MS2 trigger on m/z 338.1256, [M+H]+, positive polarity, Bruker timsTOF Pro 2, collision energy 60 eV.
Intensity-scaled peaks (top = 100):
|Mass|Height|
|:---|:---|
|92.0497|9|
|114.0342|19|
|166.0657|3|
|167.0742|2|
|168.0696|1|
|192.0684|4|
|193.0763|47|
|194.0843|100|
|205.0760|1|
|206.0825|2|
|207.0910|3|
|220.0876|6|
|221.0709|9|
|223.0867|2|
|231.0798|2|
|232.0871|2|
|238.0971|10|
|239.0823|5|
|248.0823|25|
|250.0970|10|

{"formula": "C17H15N5O3", "smiles": "NC(=O)C(NC(=O)c1ccc(-n2cnc3ccccc32)cc1)C(N)=O", "name": "2-{[4-(1H-1,3-benzodiazol-1-yl)phenyl]formamido}propanediamide"}
